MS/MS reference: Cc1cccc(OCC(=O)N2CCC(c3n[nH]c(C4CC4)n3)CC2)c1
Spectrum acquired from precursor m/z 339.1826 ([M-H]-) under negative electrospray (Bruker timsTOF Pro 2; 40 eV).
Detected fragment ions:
191.130 999 C10H15N4-
189.114 173 C10H13N4-
162.105 69 C9H12N3-
147.078 28
134.073 131 C7H8N3-
107.050 200 C7H7O-
Ion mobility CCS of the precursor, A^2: 193.8
